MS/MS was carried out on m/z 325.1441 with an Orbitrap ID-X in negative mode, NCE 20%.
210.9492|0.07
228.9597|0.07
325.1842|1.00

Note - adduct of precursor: [M+Cl]-. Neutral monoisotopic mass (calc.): 290.1743. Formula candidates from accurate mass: C15H22N4O2 (+1.5 ppm), C13H27N2O3P (-4.2 ppm), C14H27ClN2O2 (-4.8 ppm); 7 CHNOPSFCl formulas within 5 ppm. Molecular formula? C15H22N4O2.
